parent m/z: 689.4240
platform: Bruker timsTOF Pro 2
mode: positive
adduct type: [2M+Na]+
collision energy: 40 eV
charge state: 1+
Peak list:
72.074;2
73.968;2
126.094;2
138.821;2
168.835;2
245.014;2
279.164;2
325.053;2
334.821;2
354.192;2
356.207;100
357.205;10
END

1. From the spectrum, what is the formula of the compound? C17H27N5O2
2. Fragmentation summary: 356.207 C17H27N5NaO2+
3. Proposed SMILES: CNC(=O)C1Cn2c(C)nnc2CN1C(=O)C1CC(C(C)(C)C)C1
4. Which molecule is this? 7-(3-tert-butylcyclobutanecarbonyl)-N,3-dimethyl-5H,6H,7H,8H-[1,2,4]triazolo[4,3-a]pyrazine-6-carboxamide
